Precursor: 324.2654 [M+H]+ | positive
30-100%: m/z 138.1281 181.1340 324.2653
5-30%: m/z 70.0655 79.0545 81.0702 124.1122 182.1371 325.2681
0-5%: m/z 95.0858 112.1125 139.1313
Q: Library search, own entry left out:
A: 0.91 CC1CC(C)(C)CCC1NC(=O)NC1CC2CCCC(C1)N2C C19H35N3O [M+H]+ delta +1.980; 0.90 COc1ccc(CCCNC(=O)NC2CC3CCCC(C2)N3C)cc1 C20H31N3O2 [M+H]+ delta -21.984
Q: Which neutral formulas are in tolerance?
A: C11H33N9S (+0.5 ppm), C18H33N3O2 (+2.6 ppm), C13H34ClN7 (+5.3 ppm), C11H30FN9O (+7.4 ppm); 7 CHNOPSFCl formulas within 10 ppm
Q: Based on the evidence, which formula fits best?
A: C18H33N3O2
Q: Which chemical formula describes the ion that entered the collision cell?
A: C18H34N3O2+
Q: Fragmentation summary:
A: 181.1340 C10H17N2O+, 138.1281 C9H16N+, 79.0545 C6H7+
Q: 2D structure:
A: COC1(C)CC(NC(=O)NC2CC3CCCC(C2)N3C)C1(C)C
Q: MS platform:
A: Bruker timsTOF Pro 2
Q: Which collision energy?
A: 20/40/60 eV combined
Q: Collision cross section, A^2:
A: 192.5
